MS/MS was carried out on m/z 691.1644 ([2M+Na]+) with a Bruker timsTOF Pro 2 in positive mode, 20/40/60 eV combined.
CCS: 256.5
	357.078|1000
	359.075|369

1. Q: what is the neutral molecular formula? C17H16ClFN2O2
